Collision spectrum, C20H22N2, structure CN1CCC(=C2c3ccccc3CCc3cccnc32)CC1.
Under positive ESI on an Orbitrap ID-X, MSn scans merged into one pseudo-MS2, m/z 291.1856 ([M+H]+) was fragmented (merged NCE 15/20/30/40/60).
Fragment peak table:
44.049, int 17 (C2H6N+); 187.054, int 8 (C15H7+); 189.070, int 10 (C15H9+); 216.081, int 14 (C16H10N+); 217.088, int 21 (C16H11N+); 218.096, int 31 (C16H12N+); 219.104, int 5 (C16H13N+); 228.080, int 7; 232.112, int 22 (C17H14N+); 233.120, int 52 (C17H15N+); 240.080, int 7; 241.088, int 7; 242.096, int 7; 243.104, int 7 (C18H13N+); 244.112, int 23 (C18H14N+); 245.119, int 32 (C18H15N+); 246.127, int 5 (C18H16N+); 248.143, int 94 (C18H18N+); 260.143, int 46 (C19H18N+); 291.185, int 100 (C20H23N2+)
